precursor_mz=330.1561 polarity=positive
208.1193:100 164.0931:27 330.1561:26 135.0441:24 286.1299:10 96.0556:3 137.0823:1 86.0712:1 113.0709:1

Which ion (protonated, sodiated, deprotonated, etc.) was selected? [M+H]+. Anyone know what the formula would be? C16H19N5O3. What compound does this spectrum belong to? 6-amino-5-(1,3-benzodioxol-5-ylmethyl)-2-(4-morpholinyl)-4-pyrimidinylamine. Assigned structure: Nc1nc(N2CCOCC2)nc(N)c1Cc1ccc2c(c1)OCO2. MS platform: Orbitrap ID-X. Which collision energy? NCE 45%.
